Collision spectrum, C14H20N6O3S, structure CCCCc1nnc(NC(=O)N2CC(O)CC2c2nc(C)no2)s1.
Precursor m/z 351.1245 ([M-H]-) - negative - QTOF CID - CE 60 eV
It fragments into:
strong (>30%): 109.041 134.036
medium (5-30%): 66.036 84.045 127.051
weak (<5%): 67.031 72.986 99.058 152.045 152.050
CCS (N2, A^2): 192.1
